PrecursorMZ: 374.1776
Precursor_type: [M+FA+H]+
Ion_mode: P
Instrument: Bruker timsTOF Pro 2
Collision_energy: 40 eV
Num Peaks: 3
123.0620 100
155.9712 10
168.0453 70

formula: C20H22FNO2
precursor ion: C21H25FNO4+
fragments: 123.0620 C8H8F+
groups: amide, alcohol, benzene ring, aryl fluoride
name: N-[(2-fluoro-5-methylphenyl)methyl]-2-hydroxy-N-methyl-1,2,3,4-tetrahydronaphthalene-2-carboxamide
smiles: Cc1ccc(F)c(CN(C)C(=O)C2(O)CCc3ccccc3C2)c1
